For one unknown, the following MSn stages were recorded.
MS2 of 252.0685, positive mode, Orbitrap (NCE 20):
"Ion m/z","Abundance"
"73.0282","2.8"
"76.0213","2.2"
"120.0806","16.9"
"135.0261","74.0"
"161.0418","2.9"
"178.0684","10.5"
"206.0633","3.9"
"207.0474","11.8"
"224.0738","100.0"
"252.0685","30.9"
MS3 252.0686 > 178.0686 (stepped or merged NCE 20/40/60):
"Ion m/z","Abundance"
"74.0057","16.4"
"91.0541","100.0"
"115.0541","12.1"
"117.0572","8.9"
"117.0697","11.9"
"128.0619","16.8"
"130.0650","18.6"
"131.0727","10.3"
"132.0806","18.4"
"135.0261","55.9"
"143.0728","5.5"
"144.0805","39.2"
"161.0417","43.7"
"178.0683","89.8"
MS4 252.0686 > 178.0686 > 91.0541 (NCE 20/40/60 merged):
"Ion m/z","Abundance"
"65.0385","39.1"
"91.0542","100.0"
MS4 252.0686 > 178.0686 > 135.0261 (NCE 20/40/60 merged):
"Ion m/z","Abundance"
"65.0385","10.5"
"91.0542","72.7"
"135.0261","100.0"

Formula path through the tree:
C12H14NO3S+ -(C2H2O3)-> C10H12NS+ -(C3H5NS)-> C7H7+
C12H14NO3S+ -(C2H2O3)-> C10H12NS+ -(C2H5N)-> C8H7S+
1. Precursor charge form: [M+H]+
2. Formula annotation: C12H13NO3S
3. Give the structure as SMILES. O=C(O)C1CSC(Cc2ccccc2)C(=O)N1
